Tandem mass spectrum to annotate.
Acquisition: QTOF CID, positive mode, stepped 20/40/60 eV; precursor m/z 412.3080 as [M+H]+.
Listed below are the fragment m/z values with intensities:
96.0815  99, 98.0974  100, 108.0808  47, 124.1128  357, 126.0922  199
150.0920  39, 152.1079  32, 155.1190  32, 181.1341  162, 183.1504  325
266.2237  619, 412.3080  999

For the [M+H]+ case the neutral comes to 412.3080 - 1.0073 = 411.3007 Da.
Formula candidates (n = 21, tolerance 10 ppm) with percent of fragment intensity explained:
C21H38FN5O2 -0.6 ppm, 100%
C22H42N3O2P -1.8 ppm, 100%
C24H37N5O +2.2 ppm, 100%
Coverage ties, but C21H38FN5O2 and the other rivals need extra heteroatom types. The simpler C24H37N5O is right (+2.2 ppm; RDBE 9).
Breaking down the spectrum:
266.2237 C15H28N3O+, loss of C9H10N2
183.1504 C10H19N2O+, loss of C14H19N3
181.1341 C10H17N2O+, loss of C14H21N3
126.0922 C7H12NO+, loss of C17H26N4
124.1128 C8H14N+, loss of C16H24N4O
98.0974 C6H12N+, loss of C18H26N4O
96.0815 C6H10N+, loss of C18H28N4O
Structural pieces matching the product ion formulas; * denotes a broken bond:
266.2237 *CN1CCC(C(=O)NCCCN2CCCCC2)CC1
126.0922 *CN1CCC(C(*)=O)CC1
124.1128 *CCCN1CCCCC1
98.0974 *CN1CCCCC1
Structure: Cn1c(CCN2CCC(C(=O)NCCCN3CCCCC3)CC2)nc2ccccc21 (C24H37N5O).
